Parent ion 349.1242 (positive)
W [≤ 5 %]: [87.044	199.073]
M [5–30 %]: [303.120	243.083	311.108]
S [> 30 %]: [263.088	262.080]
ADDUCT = [M+H]+
FORMULA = C19H18F2O4
SMILES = CC(C)(Oc1cc2c(cc1-c1cccc(C(F)F)c1)CCO2)C(=O)O
INSTRUMENT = Bruker timsTOF Pro 2
COLLISION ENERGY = 20 eV
CCS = 178.9
